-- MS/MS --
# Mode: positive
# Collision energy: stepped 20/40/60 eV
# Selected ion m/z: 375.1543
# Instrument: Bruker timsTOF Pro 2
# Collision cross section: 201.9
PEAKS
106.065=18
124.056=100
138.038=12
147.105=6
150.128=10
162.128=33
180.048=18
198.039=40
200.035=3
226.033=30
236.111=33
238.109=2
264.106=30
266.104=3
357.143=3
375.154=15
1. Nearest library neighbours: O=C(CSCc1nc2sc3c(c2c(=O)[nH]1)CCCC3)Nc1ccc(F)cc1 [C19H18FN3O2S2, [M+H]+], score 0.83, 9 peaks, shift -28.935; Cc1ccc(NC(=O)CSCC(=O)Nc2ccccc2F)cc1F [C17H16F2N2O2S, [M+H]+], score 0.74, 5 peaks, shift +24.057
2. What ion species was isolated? [M+H]+
3. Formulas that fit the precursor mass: C28H19F (-0.1 ppm), C20H23FN2O2S (+1.6 ppm), C13H27ClN2O8 (+3.8 ppm), C17H21F3N2O4 (+4.5 ppm), C20H20F2N2O3 (+7.5 ppm); 106 CHNOPSFCl formulas within 10 ppm
4. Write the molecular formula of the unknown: C20H23FN2O2S
5. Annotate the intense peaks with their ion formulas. 264.106 C14H18NO2S+, 236.111 C13H18NOS+, 226.033 C10H9FNO2S+, 198.039 C9H9FNOS+, 180.048 C9H10NOS+, 162.128 C11H16N+, 124.056 C7H7FN+, 106.065 C7H8N+
6. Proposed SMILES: CC(C)(C)c1ccc(NC(=O)CSCC(=O)Nc2ccc(F)cc2)cc1
7. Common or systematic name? N-(4-tert-butylphenyl)-2-({[(4-fluorophenyl)carbamoyl]methyl}sulfanyl)acetamide
